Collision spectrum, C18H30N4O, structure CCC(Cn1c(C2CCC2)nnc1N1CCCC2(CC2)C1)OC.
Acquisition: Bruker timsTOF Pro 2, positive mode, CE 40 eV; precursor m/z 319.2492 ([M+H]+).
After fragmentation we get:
#1 205.1454 <100> (C11H17N4+)
#2 291.2183 <71> (C16H27N4O+)
#3 87.0805 <65> (C5H11O+)
#4 233.1765 <44> (C13H21N4+)
#5 319.2489 <40> (C18H31N4O+)
#6 151.0988 <33> (C7H11N4+)
#7 123.0670 <25>
#8 237.1718 <19> (C12H21N4O+)
#9 95.0858 <18> (C7H11+)
#10 177.1139 <17> (C9H13N4+)
#11 203.1299 <13> (C11H15N4+)
#12 163.0978 <12> (C8H11N4+)
#13 209.1402 <11> (C10H17N4O+)
#14 165.1140 <10> (C8H13N4+)
#15 137.0820 <10> (C6H9N4+)
#16 219.1610 <8> (C12H19N4+)
Collision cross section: 177.6
